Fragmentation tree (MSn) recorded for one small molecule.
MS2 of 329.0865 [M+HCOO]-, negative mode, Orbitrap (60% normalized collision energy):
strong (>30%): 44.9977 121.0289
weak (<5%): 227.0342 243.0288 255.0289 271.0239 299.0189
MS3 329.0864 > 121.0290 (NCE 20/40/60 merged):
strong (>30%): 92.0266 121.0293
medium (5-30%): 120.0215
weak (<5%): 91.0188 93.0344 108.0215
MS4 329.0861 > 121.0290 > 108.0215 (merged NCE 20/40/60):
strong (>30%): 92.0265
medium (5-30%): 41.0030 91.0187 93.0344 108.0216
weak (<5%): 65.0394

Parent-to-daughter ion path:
C14H17O9- -(C7H12O7)-> C7H5O2- -(CH)-> C6H4O2-
1. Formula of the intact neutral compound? C13H16O7
2. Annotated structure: C1(O)C(O)C(CO)OC(Oc2ccc(C=O)cc2)C1O
3. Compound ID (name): Helicide
